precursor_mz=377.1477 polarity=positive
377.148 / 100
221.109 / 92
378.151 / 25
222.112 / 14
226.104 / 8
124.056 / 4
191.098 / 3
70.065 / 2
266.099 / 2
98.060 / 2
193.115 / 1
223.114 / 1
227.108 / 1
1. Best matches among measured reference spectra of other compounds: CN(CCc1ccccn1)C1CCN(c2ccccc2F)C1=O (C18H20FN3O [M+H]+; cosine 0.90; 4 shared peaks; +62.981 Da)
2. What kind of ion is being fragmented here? [M+H]+
3. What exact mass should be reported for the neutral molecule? 376.1399
4. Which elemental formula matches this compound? C20H19F3N2O2
5. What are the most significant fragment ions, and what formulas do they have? 226.104 C12H14F2NO+; 221.109 C12H14FN2O+; 124.056 C7H7FN+
6. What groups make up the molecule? lactam; tertiary amine; benzene ring; morpholine; aryl fluoride
7. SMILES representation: O=C1C(N2CCOC(c3ccc(F)c(F)c3)C2)CCN1c1ccccc1F
8. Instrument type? Bruker timsTOF Pro 2
9. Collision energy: 20 eV
10. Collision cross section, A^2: 190.0
